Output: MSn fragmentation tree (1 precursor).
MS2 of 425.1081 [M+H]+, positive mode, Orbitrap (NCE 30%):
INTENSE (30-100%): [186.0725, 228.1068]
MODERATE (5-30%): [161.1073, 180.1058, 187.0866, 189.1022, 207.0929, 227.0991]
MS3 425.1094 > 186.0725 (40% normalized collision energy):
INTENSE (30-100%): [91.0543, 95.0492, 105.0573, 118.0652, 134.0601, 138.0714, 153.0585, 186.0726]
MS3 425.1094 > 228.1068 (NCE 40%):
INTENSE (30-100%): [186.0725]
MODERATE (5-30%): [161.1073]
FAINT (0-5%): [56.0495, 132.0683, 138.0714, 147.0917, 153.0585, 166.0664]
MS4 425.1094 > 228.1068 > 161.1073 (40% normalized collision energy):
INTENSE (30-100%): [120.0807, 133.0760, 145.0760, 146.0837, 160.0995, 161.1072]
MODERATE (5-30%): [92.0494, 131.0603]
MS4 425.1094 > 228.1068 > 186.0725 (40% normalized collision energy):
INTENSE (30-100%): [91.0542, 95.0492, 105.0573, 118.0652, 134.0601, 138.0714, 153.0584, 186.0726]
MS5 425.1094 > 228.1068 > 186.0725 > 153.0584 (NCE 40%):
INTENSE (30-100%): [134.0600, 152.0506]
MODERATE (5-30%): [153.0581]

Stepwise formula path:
C18H19F2N4O4S+ -(C9H9N3O3S)-> C9H10F2NO+
Q: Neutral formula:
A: C18H18F2N4O4S
Q: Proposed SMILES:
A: O=c1[nH]c2ccc(S(=O)(=O)N3CCN(c4ccccc4OC(F)F)CC3)cc2[nH]1
